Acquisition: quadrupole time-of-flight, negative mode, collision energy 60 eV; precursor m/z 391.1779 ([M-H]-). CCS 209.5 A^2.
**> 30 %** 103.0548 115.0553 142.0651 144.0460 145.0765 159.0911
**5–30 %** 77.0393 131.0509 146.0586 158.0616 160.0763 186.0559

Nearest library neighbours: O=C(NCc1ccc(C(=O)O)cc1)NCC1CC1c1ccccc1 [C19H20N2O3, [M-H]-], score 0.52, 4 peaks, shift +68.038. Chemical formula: C22H24N4O3. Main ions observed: 159.0911 C10H11N2-; 158.0616 C10H8NO-; 145.0765 C9H9N2-; 144.0460 C9H6NO-; 142.0651 C10H8N-; 131.0509 C9H7O-; 115.0553 C9H7-; 103.0548 C8H7-. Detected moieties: amide, lactam, tertiary amine, benzene ring. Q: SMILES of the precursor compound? c1ccc2c(c1)C(=O)N(CC(=O)Nc1ccc3c(c1)CN(CC(N)=O)CC3)CC2.
